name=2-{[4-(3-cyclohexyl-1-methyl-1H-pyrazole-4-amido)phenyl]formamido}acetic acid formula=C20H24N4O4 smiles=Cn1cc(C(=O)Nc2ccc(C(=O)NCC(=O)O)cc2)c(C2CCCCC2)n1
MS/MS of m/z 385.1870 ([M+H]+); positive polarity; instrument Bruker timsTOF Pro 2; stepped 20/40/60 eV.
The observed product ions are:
abundant [30-100%]: [173.108 [C11H13N2+],191.118 [C11H15N2O+],310.156 [C18H20N3O2+]]
less abundant [5-30%]: [95.061 [C5H7N2+],123.056 [C6H7N2O+],132.077,145.077 [C9H9N2+],163.124 [C10H15N2+],385.188 [C20H25N4O4+]]
low abundance [0-5%]: [109.040 [C5H5N2O+],133.077 [C8H9N2+],149.071 [C8H9N2O+]]
Collision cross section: 205.9
